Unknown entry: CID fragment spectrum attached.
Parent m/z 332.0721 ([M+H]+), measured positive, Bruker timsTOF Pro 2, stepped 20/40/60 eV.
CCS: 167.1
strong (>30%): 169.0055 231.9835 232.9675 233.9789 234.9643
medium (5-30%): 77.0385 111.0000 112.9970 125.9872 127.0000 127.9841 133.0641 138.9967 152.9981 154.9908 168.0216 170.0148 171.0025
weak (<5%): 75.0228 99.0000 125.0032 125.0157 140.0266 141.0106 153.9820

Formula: C14H18ClNO4S
Smiles: COC(=O)c1ccc(Cl)cc1S(=O)(=O)N(C)C1CCCC1
